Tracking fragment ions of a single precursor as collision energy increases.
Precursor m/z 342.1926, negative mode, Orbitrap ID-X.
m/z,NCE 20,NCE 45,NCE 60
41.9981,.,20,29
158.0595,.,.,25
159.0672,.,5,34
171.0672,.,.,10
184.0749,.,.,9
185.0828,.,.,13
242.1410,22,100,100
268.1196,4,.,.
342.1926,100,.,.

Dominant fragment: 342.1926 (C18H24N5O2-) at low energy, 242.1410 (C13H16N5-) at high energy.
adduct	[M-H]-
formula	C18H25N5O2
smiles	CC(C)(C)OC(=O)N1CCCN(c2cc(-c3ccncc3)[nH]n2)CC1
